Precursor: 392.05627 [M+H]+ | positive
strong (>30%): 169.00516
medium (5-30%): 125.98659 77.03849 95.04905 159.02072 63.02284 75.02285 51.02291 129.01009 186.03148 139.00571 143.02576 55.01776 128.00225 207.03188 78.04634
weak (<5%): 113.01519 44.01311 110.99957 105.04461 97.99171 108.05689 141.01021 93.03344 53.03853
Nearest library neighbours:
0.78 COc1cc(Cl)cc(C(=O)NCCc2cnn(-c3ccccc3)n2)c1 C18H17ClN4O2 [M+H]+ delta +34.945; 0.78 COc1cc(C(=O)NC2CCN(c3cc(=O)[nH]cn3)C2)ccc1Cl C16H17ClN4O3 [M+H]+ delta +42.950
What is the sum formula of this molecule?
C18H15Cl2N3O3
What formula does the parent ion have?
C18H16Cl2N3O3+
Motif-indicating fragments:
77.03849 = phenyl
Substructures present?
amide; methoxy; benzene ring; aryl chloride
Q: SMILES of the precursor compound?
c1(-c2noc(CCNC(=O)c3ccc(Cl)c(OC)c3)n2)cccc(Cl)c1
Compound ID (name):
4-chloro-N-{2-[3-(3-chlorophenyl)-1,2,4-oxadiazol-5-yl]ethyl}-3-methoxybenzamide
Instrument:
Orbitrap ID-X, MSn scans merged into one pseudo-MS2
CE:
NCE 20/30/40/60 merged
